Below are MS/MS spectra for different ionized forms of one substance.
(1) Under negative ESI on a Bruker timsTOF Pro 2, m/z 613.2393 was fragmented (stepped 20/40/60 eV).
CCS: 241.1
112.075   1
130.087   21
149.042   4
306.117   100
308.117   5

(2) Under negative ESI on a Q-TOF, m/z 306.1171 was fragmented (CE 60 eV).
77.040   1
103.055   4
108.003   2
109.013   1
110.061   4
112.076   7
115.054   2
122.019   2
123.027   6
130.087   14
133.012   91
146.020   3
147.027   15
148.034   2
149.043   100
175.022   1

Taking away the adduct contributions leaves 307.1233 from 613.2393 as [2M-H]-, 307.1244 from 306.1171 as [M-H]-.
- Which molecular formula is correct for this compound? C16H21NO3S
- What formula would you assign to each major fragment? from the [2M-H]- precursor, 306.117 C16H20NO3S-; 149.042 C9H9S-; 130.087 C6H12NO2-
- Structure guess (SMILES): CCC(CCC(=O)O)NC(=O)C1CCSc2ccccc21
